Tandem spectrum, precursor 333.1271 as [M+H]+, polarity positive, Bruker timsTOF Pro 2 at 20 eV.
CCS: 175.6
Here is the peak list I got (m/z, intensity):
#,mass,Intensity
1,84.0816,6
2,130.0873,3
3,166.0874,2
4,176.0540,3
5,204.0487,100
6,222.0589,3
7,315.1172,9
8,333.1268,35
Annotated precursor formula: C17H21N2O3S+. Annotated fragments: 315.1172 C17H19N2O2S+; 204.0487 C11H10NOS+; 84.0816 C5H10N+. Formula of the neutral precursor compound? C17H20N2O3S. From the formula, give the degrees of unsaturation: 9. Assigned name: (2R)-1-[4-(1,3-benzothiazol-2-yl)butanoyl]piperidine-2-carboxylic acid. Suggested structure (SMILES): O=C(O)C1CCCCN1C(=O)CCCc1nc2ccccc2s1.
